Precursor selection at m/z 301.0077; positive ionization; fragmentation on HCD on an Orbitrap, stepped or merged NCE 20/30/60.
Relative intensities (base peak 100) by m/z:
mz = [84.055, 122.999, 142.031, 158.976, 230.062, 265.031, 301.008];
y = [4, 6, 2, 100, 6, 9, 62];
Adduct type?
[M+H]+
Mass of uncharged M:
300.0003
Formula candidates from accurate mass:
C11H10Cl2N4S (+0.3 ppm), C7H10F5O3PS (-1.4 ppm), C6H13Cl2F2N2O3P (-1.6 ppm), C8H8Cl2F2N4O2 (+4.0 ppm); 37 CHNOPSFCl formulas within 5 ppm
Which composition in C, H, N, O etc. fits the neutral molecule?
C11H10Cl2N4S
Note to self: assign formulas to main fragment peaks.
265.031 C11H10ClN4S+; 230.062 C11H10N4S+; 158.976 C7H5Cl2+
What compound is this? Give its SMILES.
Nc1cc(N)nc(SCc2ccc(Cl)c(Cl)c2)n1
